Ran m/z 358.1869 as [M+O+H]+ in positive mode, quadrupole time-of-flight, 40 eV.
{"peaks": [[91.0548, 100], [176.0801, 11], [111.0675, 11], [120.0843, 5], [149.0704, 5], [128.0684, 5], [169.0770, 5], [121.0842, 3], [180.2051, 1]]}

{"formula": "C18H23N5O2", "precursor_ion": "C18H24N5O3+", "fragments": "176.0801 C9H10N3O+, 169.0770 C11H9N2+, 149.0704 C8H9N2O+, 111.0675 C4H7N4+, 91.0548 C7H7+", "groups": "amide, tertiary amine, benzene ring, pyrrolidine, pyrazole", "smiles": "CC1CN(Cc2ccccc2)CC1C(=O)Nc1cnn(CC(N)=O)c1"}
